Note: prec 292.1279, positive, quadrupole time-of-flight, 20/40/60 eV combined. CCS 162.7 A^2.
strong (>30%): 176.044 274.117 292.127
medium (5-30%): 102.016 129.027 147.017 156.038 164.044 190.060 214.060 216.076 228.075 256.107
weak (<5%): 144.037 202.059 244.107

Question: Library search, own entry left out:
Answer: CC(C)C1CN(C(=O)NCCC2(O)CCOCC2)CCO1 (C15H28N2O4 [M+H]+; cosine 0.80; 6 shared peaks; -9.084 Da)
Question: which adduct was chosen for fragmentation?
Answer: [M+H]+
Question: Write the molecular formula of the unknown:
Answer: C12H16F3N3O2
Question: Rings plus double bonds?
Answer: 5
Question: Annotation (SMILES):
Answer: n1ccc(C(F)(F)F)nc1N1CCC(C(CO)CO)C1
Question: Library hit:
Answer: 2-{1-[4-(trifluoromethyl)pyrimidin-2-yl]pyrrolidin-3-yl}propane-1,3-diol
